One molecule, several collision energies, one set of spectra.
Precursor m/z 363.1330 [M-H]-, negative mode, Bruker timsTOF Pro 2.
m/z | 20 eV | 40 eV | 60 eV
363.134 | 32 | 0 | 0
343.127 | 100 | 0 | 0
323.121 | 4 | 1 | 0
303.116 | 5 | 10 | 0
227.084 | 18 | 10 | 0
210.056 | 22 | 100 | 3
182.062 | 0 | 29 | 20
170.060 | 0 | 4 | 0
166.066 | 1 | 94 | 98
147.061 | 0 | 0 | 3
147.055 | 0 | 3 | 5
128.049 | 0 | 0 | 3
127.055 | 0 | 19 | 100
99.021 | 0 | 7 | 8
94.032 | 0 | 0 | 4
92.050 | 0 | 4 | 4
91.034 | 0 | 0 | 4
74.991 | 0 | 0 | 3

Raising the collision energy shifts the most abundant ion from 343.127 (C19H17F2N2O2-) to 127.055 (C10H7-).
- Fragment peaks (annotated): 343.127 C19H17F2N2O2-, 227.084 C13H11N2O2-, 210.056 C13H8NO2-, 166.066 C12H8N-, 127.055 C10H7-
- Assigned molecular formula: C19H19F3N2O2
- What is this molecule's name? N-{2-oxo-2-[3-(trifluoromethyl)piperidin-1-yl]ethyl}naphthalene-2-carboxamide
- Deduced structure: O=C(NCC(=O)N1CCCC(C(F)(F)F)C1)c1ccc2ccccc2c1
